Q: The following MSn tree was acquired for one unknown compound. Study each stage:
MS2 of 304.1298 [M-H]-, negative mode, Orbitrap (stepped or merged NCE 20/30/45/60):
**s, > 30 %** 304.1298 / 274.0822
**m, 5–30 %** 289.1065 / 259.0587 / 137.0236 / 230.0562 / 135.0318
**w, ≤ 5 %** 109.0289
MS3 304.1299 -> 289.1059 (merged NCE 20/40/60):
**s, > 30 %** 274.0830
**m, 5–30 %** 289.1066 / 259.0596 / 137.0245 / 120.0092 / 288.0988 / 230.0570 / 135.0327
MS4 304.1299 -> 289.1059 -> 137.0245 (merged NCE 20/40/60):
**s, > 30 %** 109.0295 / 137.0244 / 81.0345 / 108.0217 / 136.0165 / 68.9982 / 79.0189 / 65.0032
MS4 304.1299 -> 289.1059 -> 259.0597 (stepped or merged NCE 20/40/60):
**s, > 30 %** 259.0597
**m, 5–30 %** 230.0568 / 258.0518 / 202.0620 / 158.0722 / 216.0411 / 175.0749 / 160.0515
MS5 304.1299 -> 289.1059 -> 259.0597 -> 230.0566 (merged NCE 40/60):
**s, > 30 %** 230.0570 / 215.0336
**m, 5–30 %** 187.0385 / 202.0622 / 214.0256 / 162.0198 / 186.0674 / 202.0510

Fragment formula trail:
C15H18N3O4- -(CH3)-> C14H15N3O4- -(C2H6)-> C12H9N3O4- -(CHO)-> C11H8N3O3-
{"formula": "C15H19N3O4", "smiles": "COc1cc(C(=O)Nc2cc(C)nn2C)cc(OC)c1OC"}
